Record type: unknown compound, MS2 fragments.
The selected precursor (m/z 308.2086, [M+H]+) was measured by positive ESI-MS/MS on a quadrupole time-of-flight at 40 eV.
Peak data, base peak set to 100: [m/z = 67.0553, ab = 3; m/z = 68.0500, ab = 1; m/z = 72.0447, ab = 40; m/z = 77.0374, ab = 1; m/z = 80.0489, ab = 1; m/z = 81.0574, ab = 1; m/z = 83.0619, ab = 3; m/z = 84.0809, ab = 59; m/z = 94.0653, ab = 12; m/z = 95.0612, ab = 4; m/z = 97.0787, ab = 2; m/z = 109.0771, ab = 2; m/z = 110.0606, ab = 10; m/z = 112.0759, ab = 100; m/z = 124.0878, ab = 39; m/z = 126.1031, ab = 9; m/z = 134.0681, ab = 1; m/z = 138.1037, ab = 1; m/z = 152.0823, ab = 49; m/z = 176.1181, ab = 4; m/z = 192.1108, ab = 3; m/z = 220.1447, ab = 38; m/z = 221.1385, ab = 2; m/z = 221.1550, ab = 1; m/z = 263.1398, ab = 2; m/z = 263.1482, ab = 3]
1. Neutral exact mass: 307.2008
2. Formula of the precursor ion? C15H26N5O2+
3. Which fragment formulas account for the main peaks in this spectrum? 220.1447 C12H18N3O+, 152.0823 C7H10N3O+, 124.0878 C6H10N3+, 112.0759 C6H10NO+, 110.0606 C6H8NO+, 94.0653 C6H8N+, 84.0809 C5H10N+, 72.0447 C3H6NO+
4. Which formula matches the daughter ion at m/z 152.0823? C7H10N3O+
5. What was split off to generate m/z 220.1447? C3H8N2O
6. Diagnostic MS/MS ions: 84.0809 = tetrahydropyridinium (piperidine type)
7. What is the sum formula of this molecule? C15H25N5O2
8. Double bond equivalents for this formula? 6
9. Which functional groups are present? amide; urea; piperidine; pyrazole
10. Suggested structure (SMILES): c1(NC(=O)C2CCN(C(=O)N(C)C)CC2)cn(C)nc1CC
